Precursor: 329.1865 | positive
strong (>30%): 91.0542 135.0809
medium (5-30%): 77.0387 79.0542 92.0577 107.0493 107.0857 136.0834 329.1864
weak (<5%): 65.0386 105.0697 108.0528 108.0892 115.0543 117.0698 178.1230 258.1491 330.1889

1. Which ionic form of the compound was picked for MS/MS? [M+H]+
2. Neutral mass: 328.1787
3. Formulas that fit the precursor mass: C12H24N8OS (-0.5 ppm), C19H24N2O3 (+1.6 ppm), C12H29N2O6P (+8.8 ppm); 37 CHNOPSFCl formulas within 10 ppm
4. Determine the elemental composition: C19H24N2O3
5. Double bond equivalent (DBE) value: 9
6. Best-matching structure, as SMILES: C(c1ccccc1OCC)N(C)CC(=O)Nc1ccc(OC)cc1
7. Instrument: Bruker timsTOF Pro 2
8. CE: 20/40/60 eV combined
9. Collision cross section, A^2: 178.6
